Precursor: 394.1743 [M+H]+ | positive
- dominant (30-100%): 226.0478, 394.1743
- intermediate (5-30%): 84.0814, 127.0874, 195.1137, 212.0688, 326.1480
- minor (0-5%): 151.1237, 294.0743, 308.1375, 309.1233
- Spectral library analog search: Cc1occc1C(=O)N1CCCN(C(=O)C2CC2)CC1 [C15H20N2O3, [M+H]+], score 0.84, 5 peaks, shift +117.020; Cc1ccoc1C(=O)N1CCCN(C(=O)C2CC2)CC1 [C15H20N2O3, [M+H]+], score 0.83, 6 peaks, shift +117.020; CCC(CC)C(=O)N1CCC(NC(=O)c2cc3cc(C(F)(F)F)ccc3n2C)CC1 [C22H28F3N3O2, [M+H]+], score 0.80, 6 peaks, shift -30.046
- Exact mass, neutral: 393.1664
- Candidate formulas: C20H22F3N3O2 (+1.6 ppm), C18H27N5OS2 (+3.4 ppm), C14H27ClF3N3O4 (+7.1 ppm), C26H20FN3 (+7.4 ppm); 99 CHNOPSFCl formulas within 10 ppm
- Formula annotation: C20H22F3N3O2
- Elemental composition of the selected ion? C20H23F3N3O2+
- Which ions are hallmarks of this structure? 84.0814 = tetrahydropyridinium (piperidine type)
- Resolved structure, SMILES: Cn1c(C(=O)N2CCC(NC(=O)C3CC3)CC2)cc2cc(C(F)(F)F)ccc21
- Which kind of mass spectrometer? Bruker timsTOF Pro 2
- Which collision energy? 20 eV
- CCS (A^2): 193.5
